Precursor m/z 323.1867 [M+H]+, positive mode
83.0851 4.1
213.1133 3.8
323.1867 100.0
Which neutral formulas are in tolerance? C19H22N4O (+0.2 ppm), C11H23F5N4O (+0.7 ppm), C14H22F4N4 (+4.2 ppm), C17H27N2O2P (-4.9 ppm); 13 CHNOPSFCl formulas within 5 ppm. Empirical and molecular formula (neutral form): C19H22N4O. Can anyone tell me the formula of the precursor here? C19H23N4O+. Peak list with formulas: 213.1133 C12H13N4+, 83.0851 C6H11+. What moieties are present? benzene ring; pyrazole. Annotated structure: CCn1nccc1-c1cccc(-c2noc(C3CCCCC3)n2)c1. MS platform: Orbitrap ID-X. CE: 20% (normalized).
